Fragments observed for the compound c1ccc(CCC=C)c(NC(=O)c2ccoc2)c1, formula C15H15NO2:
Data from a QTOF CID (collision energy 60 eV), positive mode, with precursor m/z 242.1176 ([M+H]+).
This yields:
67.0183 | 58,
77.0388 | 138,
78.0342 | 25,
95.0135 | 1000,
104.0504 | 46,
130.0676 | 23,
132.0454 | 67
CCS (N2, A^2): 151.9
